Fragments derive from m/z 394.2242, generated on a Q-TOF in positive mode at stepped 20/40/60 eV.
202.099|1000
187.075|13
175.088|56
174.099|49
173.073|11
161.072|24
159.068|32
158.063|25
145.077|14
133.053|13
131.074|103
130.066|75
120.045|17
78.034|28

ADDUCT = [M+H]+
NEUTRAL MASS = 393.2165
FORMULA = C22H27N5O2
FRAGMENTS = 202.099 C11H12N3O+, 175.088 C10H11N2O+, 131.074 C9H9N+, 130.066 C9H8N+
RDBE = 12
SMILES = COc1cccc(N2CCN(Cc3c(C)nn(C)c3Oc3cccnc3)CC2)c1
